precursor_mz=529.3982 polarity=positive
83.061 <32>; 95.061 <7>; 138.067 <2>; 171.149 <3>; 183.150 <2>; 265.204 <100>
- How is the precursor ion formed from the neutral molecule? [2M+H]+
- What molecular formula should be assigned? C14H24N4O
- What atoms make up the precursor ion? C28H49N8O2+
- Annotate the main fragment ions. 265.204 C14H25N4O+, 171.149 C9H19N2O+, 95.061 C5H7N2+, 83.061 C4H7N2+
- Notes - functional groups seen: urea, pyrazole
- What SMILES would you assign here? Cc1n[nH]cc1CNC(=O)NCC1CCC(C)CC1
- Instrument: Bruker timsTOF Pro 2
- Collision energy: stepped 20/40/60 eV
- CCS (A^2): 242.2
